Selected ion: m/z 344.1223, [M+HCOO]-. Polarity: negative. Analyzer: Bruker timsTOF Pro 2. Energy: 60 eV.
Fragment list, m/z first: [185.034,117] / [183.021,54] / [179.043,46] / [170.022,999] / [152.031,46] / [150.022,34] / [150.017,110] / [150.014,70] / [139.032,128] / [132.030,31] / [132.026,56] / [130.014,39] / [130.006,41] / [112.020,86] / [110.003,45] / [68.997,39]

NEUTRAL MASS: 299.1245
PRECURSOR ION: C15H17F3N3O3-
FRAGMENTS: 185.034 C8H4F3N2-; 170.022 C8H3F3N-; 152.031 C8H4F2N-; 132.026 C8H3FN-; 112.020 C8H2N-
FORMULA: C14H16F3N3O
RDBE: 7
GROUPS: amide, aniline nitrogen, nitrile, benzene ring, trifluoromethyl
SMILES: CC(C)(C)NC(=O)CNc1ccc(C#N)c(C(F)(F)F)c1
NAME: N-tert-butyl-2-{[4-cyano-3-(trifluoromethyl)phenyl]amino}acetamide
